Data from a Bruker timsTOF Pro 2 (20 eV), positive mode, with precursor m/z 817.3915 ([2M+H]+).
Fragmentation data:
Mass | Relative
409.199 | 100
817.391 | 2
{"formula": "C21H24N6O3", "fragments": "409.199 C21H25N6O3+", "rdbe": "13"}
